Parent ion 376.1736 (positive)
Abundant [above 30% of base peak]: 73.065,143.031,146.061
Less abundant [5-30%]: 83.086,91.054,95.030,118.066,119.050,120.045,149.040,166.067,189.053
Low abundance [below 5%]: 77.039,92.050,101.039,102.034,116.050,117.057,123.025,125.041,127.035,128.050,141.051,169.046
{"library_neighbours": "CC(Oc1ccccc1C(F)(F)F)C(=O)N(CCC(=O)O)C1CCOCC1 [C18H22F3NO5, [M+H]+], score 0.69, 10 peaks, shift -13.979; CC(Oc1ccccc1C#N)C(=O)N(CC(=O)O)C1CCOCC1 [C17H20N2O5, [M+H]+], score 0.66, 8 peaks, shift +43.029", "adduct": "[M+H]+", "neutral_mass": "375.1657", "formula": "C18H24F3NO4", "fragments": "91.054 C7H7+, 83.086 C6H11+, 73.065 C4H9O+", "diagnostic_ions": "77.039 = phenyl", "smiles": "COC(=O)C(C)(C)C(C)(C)NC(=O)C(C)Oc1ccccc1C(F)(F)F", "name": "methyl 2,2,3-trimethyl-3-{2-[2-(trifluoromethyl)phenoxy]propanamido}butanoate", "instrument": "Bruker timsTOF Pro 2", "collision_energy": "60 eV", "ccs": "178.5"}
